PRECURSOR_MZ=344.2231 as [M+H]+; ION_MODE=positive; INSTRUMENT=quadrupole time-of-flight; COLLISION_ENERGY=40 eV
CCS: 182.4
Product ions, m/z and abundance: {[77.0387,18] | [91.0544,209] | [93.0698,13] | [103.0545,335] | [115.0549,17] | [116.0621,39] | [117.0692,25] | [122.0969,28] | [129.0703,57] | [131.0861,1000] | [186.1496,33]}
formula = C21H29NO3
smiles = CCOC1CC(O)C12CCN(C(=O)C1(c3ccccc3)CCC1)CC2
